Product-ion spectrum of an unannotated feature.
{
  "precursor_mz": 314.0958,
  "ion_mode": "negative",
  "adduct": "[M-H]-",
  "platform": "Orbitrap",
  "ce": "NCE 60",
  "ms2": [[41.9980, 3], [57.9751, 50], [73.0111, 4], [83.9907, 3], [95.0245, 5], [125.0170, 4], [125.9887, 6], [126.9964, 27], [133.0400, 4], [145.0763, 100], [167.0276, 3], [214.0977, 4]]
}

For [M-H]- the neutral molecule weighs 314.0958 + 1.0073 = 315.1031.
5 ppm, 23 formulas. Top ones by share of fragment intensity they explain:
C11H18ClN7S -0.7 ppm, 80%
C9H14FN9OS +1.5 ppm, 98%
C16H17N3O2S -3.4 ppm, 100%
C8H19ClFN7OS -4.3 ppm, 97%
Coverage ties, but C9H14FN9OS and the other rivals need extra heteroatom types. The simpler C16H17N3O2S is right (-3.4 ppm; RDBE 10).
Annotated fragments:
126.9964 C4H3N2OS-, loss of C12H13NO
125.9887 C4H2N2OS-, loss of C12H14NO
125.0170 C5H5N2S-, loss of C11H11NO2
95.0245 C4H3N2O-, loss of C12H13NOS
73.0111 C3H5S-, loss of C13H11N3O2
Structural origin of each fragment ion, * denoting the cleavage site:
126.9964 *Sc1nccc(=O)n1*
125.9887 *Sc1nccc(=O)n1*
95.0245 *c1nccc(=O)n1*
Structure: Cc1cccc(C)c1NC(=O)CC1CSc2nccc(=O)n21 (C16H17N3O2S).
